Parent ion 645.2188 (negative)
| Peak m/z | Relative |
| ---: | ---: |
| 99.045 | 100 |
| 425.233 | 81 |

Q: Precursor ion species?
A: [M+HCOO]-
Q: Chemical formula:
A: C31H36O12
Q: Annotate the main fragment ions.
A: 99.045 C5H7O2-
Q: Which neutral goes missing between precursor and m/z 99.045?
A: C27H30O12
Q: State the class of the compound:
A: Carboxylic acids and derivatives / Pentacarboxylic acids and derivatives
Q: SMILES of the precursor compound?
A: C=C1C2(CCC(=O)OC2(C)C)CC(OC(=O)C(C)=CC)C2(C)C13OC14C(=O)OC(C)(C(=O)C12C(=O)OC4C)C3OC(C)=O
Q: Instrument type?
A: Orbitrap ID-X
Q: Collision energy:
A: NCE 15/20/60 merged
